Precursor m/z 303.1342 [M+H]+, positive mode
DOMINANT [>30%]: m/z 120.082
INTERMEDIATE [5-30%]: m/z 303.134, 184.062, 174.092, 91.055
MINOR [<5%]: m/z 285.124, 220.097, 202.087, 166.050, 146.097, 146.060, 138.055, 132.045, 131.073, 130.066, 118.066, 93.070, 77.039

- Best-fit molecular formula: C16H18N2O4
- Which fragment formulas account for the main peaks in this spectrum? 184.062 C8H10NO4+; 174.092 C11H12NO+; 120.082 C8H10N+; 91.055 C7H7+
- Suggested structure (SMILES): Cc1ccc(N2CC(C(=O)NC3(C(=O)O)CC3)CC2=O)cc1
- Instrument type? Bruker timsTOF Pro 2
- Energy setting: 20/40/60 eV combined
- CCS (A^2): 169.8
